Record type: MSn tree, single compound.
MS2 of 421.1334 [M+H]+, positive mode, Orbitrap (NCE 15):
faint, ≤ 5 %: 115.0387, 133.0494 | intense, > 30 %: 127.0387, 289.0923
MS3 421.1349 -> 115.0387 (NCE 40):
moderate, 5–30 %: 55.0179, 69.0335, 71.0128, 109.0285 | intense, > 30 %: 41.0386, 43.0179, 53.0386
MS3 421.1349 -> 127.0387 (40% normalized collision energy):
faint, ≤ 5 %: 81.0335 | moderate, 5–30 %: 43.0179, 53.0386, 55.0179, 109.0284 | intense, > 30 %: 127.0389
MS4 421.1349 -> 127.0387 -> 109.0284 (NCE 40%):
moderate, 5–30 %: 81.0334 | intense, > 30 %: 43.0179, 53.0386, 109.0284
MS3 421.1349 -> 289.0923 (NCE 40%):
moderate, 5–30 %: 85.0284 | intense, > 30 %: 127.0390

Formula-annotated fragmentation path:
C17H25O12+ -(C12H18O9)-> C5H7O3+
C17H25O12+ -(C11H18O9)-> C6H7O3+ -(H2O)-> C6H5O2+
C17H25O12+ -(C5H8O4)-> C12H17O8+
Question: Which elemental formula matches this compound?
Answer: C17H24O12
Question: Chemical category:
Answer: Organooxygen compounds / Carbohydrates and carbohydrate conjugates
Question: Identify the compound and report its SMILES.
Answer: Cc1occc(=O)c1OC1OC(COC2OCC(O)(CO)C2O)C(O)C(O)C1O
